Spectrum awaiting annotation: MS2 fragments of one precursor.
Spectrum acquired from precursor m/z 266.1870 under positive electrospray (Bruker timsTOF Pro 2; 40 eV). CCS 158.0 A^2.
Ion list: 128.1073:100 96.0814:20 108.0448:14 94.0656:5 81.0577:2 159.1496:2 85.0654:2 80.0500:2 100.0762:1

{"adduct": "[M+H]+", "neutral_mass": "265.1790", "fragments": "128.1073 C7H14NO+, 108.0448 C6H6NO+, 96.0814 C6H10N+, 94.0656 C6H8N+", "formula": "C14H23N3O2", "rdbe": "5", "groups": "amide; methoxy; tertiary amine; pyrrolidine", "smiles": "COC1CC(CN(C)C(=O)c2[nH]ccc2C)N(C)C1"}
